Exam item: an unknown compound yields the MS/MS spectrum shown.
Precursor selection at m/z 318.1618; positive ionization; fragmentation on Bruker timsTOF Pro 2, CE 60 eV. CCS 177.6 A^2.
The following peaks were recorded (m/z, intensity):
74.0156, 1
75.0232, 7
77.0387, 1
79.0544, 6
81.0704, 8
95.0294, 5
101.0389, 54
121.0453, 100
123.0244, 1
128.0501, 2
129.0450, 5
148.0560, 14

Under [M+H]+, neutral M equals 318.1618 - 1.0073 = 317.1545 Da.
My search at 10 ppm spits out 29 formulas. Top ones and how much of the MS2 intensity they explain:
C17H20FN3O2 +1.8 ppm, 100%
C10H17F2N9O +6.7 ppm, 98%
C15H19F4N3 +9.5 ppm, 96%
Candidates C17H20FN3O2 and C10H17F2N9O explain the spectrum equally; C17H20FN3O2 is correct (+1.8 ppm, RDBE 9).
How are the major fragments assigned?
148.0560 C9H7FN+, loss of C8H14N2O2
95.0294 C6H4F+, loss of C11H17N3O2
81.0704 C6H9+, loss of C11H12FN3O2
79.0544 C6H7+, loss of C11H14FN3O2
75.0232 C6H3+, loss of C11H18FN3O2
Conclusion: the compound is N(Cc1coc(-c2cccc(F)c2)n1)C1CCCCC1C(N)=O, formula C17H20FN3O2.
